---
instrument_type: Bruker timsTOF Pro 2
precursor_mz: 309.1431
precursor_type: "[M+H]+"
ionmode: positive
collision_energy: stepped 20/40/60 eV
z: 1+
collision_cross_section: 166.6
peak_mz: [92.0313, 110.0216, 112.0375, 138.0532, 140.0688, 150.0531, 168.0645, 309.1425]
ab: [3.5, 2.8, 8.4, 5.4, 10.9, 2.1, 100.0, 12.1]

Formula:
C13H19F3N2O3
Functional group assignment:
amide, tertiary amine, morpholine, trifluoromethyl
Q: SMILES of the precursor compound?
O=C(NC1CC2CCC1O2)C1COCCN1CC(F)(F)F
